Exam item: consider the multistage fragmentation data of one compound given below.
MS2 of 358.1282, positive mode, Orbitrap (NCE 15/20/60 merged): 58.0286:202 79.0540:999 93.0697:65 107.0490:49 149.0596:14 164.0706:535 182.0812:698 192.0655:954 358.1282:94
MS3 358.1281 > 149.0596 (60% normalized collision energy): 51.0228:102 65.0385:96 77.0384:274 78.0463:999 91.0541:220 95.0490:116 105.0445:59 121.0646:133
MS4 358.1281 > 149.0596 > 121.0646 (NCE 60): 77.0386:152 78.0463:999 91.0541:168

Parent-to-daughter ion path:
C19H20NO6+ -(C10H11NO4)-> C9H9O2+ -(CO)-> C8H9O+
{"adduct": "[M+H]+", "formula": "C19H19NO6", "name": "2-(4-methoxyphenyl)-2-oxoethyl (1,3-dioxo-1,3,3a,4,7,7a-hexahydro-2H-isoindol-2-yl)acetate", "smiles": "COc1ccc(C(=O)COC(=O)CN2C(=O)C3CC=CCC3C2=O)cc1"}
